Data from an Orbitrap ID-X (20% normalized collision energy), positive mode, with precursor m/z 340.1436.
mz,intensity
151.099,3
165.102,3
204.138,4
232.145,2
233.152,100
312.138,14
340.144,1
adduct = [M+H]+
neutral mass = 339.1365
formula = C14H21N5O3S
rdbe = 7
smiles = COc1c(C)cnc(Cn2nnc(C(C)(C)S(C)(=O)=O)n2)c1C
name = 2-{[5-(2-methanesulfonylpropan-2-yl)-2H-1,2,3,4-tetrazol-2-yl]methyl}-4-methoxy-3,5-dimethylpyridine
